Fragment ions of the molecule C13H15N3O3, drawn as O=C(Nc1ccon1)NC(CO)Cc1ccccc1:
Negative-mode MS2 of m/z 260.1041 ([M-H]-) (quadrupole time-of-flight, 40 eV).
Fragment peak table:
Intense, >30%	98.0361 [C3H4N3O-], 125.0236, 126.0311 [C4H4N3O2-]
Moderate, 5-30%	68.0145 [C3H2NO-], 83.0255 [C3H3N2O-]
Faint, <5%	167.0351
CCS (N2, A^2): 172.4
